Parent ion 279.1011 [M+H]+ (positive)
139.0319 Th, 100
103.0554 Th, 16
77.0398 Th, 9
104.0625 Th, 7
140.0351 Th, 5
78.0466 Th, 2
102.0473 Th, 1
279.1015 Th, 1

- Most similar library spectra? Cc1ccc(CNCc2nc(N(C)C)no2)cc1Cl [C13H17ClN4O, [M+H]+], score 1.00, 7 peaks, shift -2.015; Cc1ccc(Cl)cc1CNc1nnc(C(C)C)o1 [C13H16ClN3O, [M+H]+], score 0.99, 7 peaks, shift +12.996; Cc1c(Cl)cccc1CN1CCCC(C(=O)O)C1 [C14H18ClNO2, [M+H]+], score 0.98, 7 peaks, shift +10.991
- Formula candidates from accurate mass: C13H15ClN4O (+1.4 ppm), C13H14F4O2 (+3.0 ppm), C11H11FN6O2 (+3.9 ppm), C7H16F2N2O7 (+4.6 ppm); 34 CHNOPSFCl formulas within 10 ppm
- what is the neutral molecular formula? C13H15ClN4O
- Output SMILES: Cc1cc(Cl)ccc1Cn1cc(C(=O)N(C)C)nn1
- Instrument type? Bruker timsTOF Pro 2
- Collision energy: stepped 20/40/60 eV
- CCS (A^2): 164.4
